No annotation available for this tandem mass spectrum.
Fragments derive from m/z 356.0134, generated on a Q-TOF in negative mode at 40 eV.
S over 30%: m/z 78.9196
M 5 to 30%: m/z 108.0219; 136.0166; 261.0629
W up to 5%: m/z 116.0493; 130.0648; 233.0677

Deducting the [M-H]- adduct from the precursor gives 356.0134 + 1.0073 = 357.0207 Da.
The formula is C14H16BrNO5 (-1.4 ppm, RDBE 7).
With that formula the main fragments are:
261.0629 C13H11NO5-, loss of CH4Br
108.0219 C6H4O2-, loss of C8H11BrNO3
78.9196 Br-, loss of C14H15NO5; bromide
Record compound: 2-{[(2-bromo-4,5-dimethoxyphenyl)methyl]carbamoyl}cyclopropane-1-carboxylic acid [C14H16BrNO5] c1c(Br)c(CNC(=O)C2CC2C(=O)O)cc(OC)c1OC
